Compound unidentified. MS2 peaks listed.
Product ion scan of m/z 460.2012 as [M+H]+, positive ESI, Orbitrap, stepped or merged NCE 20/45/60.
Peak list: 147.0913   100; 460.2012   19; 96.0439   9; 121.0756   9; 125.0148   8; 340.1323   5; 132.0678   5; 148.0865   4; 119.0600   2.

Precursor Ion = C25H27ClN7+
Diagnostic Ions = 125.0148 = chlorobenzyl
Formula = C25H26ClN7
Groups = aniline nitrogen; benzene ring; pyridine; piperazine; pyrimidine; aryl chloride
Name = 1-{2-[(4-CHLOROPHENYL)METHYL]-5H,6H,7H,8H-[1,2,4]TRIAZOLO[3,2-B]QUINAZOLIN-9-YL}-4-(PYRIDIN-2-YL)PIPERAZINE
Smiles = c12nc3nc(Cc4ccc(Cl)cc4)nn3c(N3CCN(c4ccccn4)CC3)c1CCCC2
